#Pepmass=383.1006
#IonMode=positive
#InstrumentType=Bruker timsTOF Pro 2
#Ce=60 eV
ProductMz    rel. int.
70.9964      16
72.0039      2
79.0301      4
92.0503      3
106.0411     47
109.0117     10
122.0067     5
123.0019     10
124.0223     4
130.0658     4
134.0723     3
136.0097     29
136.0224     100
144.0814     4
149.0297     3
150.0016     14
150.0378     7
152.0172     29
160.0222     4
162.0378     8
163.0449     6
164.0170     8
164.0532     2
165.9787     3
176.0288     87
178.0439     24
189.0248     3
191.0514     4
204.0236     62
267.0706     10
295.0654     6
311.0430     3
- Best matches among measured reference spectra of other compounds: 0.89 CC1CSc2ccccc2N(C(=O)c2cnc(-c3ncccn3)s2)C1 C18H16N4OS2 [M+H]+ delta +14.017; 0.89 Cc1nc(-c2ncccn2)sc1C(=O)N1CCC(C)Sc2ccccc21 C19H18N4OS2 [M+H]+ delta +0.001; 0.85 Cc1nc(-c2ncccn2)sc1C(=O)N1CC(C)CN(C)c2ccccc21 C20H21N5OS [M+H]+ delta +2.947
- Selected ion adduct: [M+H]+
- Computed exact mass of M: 382.0922
- Best-fit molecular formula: C19H18N4OS2
- Label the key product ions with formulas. 204.0236 C9H6N3OS+, 178.0439 C8H8N3S+, 176.0288 C8H6N3S+, 152.0172 C7H6NOS+, 150.0016 C7H4NOS+, 136.0224 C7H6NS+, 136.0097 C6H4N2S+, 70.9964 C3H3S+
- Report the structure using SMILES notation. Cc1nc(-c2ncccn2)sc1C(=O)N1CC(C)CSc2ccccc21
